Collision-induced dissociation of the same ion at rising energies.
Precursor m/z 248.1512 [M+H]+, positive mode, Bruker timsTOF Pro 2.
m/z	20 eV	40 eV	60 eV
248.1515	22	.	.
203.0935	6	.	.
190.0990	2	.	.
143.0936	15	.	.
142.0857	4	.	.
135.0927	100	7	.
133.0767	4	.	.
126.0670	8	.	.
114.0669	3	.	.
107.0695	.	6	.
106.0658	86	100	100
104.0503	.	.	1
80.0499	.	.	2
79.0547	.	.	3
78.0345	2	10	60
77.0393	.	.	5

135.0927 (C8H11N2+) dominates at low energy and 106.0658 (C7H8N+) at high energy.
formula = C12H17N5O
smiles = CN(C)c1noc(CNC(C)c2ccccn2)n1
